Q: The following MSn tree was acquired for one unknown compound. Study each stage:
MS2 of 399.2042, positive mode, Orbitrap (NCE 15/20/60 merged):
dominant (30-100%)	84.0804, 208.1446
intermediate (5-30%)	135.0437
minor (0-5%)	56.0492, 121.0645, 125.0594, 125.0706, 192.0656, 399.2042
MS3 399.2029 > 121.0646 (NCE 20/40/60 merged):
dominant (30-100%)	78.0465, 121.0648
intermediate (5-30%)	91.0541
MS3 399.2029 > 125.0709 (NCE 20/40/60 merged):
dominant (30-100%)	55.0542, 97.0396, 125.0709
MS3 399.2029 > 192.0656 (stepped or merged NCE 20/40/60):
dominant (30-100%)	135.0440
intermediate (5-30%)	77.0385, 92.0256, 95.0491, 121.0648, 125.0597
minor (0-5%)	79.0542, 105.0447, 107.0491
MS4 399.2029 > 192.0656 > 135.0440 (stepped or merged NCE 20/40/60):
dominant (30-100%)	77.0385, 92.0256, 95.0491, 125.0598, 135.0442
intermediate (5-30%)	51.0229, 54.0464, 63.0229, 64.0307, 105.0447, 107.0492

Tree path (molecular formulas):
C21H27N4O4+ -(C15H18N2O3)-> C6H9N2O+
C21H27N4O4+ -(C11H17N3O)-> C10H10NO3+ -(C2H3NO)-> C8H7O2+
How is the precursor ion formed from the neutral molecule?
[M+H]+
Deduce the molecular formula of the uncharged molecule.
C21H26N4O4
Inferred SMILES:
COc1cccc(C(=O)NCC(=O)N2CCCCC2c2nnc(C3CCC3)o2)c1
What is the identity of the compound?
N-{2-[2-(5-cyclobutyl-1,3,4-oxadiazol-2-yl)piperidin-1-yl]-2-oxoethyl}-3-methoxybenzamide
